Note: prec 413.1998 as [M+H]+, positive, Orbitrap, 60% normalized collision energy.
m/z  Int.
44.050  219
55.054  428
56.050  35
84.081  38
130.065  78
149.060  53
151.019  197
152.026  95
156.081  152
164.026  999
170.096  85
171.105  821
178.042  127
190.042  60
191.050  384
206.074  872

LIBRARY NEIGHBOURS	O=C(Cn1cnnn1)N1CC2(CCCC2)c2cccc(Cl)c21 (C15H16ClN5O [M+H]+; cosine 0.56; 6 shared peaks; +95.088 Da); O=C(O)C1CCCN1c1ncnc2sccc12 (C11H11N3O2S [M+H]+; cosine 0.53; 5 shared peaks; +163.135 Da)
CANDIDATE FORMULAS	C13H28N6O9 (+1.8 ppm), C24H29ClN2O2 (+1.9 ppm), C16H30ClF5N2O2 (+2.2 ppm); 54 CHNOPSFCl formulas within 5 ppm
FORMULA	C24H29ClN2O2
FRAGMENTS	206.074 C12H13ClN+; 171.105 C12H13N+; 164.026 C9H7ClN+; 55.054 C4H7+; 44.050 C2H6N+
DIAGNOSTIC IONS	130.065 = indolylmethyl (quinolinium)
CLASS	Indoles
SMILES	CC(C)(Cc1c[nH]c2ccc(Cl)cc12)NCCOc1ccccc1OCC1CC1
